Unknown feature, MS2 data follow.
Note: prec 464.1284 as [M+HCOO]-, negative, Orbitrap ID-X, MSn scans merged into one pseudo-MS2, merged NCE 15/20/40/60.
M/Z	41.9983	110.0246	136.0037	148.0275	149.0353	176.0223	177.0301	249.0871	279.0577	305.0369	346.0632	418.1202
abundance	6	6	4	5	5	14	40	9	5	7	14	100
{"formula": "C20H19F2N3O5", "class": "Pyridinecarboxylic acids and derivatives", "groups": "amide; lactam; benzene ring; pyridine; aryl fluoride", "smiles": "CC1CCOC2Cn3cc(C(=O)NCc4ccc(F)cc4F)c(=O)c(O)c3C(=O)N12", "name": "Dolutegravir"}
